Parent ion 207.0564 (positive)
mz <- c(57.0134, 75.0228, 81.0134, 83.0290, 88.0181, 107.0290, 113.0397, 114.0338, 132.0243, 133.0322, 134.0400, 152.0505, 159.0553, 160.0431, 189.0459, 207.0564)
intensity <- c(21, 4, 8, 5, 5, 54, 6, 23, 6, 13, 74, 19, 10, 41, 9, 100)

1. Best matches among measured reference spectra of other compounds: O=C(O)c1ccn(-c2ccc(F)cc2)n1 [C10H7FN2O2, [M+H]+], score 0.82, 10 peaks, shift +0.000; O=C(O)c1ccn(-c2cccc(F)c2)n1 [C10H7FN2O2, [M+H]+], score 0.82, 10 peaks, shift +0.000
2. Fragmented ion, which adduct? [M+H]+
3. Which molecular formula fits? C10H7FN2O2
4. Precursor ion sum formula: C10H8FN2O2+
5. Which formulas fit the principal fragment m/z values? 189.0459 C10H6FN2O+; 160.0431 C9H5FN2+; 159.0553 C9H7N2O+; 75.0228 C6H3+
6. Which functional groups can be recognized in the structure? carboxylic acid, benzene ring, pyrazole, aryl fluoride
7. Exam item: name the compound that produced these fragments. 1-(2-fluorophenyl)-1H-pyrazole-3-carboxylic acid
8. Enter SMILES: O=C(O)c1ccn(-c2ccccc2F)n1
9. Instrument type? Orbitrap ID-X, MSn scans merged into one pseudo-MS2
10. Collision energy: merged NCE 20/40/60
